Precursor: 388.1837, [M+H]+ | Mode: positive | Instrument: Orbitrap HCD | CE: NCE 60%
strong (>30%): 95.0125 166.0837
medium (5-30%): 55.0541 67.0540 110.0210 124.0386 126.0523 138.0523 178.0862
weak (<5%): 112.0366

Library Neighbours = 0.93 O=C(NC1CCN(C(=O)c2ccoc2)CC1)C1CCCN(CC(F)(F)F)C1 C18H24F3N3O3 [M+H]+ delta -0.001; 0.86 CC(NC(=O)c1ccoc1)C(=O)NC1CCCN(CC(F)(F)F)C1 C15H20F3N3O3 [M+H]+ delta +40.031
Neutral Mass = 387.1770
Formula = C18H24F3N3O3
Groups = amide, tertiary amine, piperidine, furan, trifluoromethyl
Smiles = O=C(NC1CCN(C(=O)c2ccco2)CC1)C1CCCN(CC(F)(F)F)C1
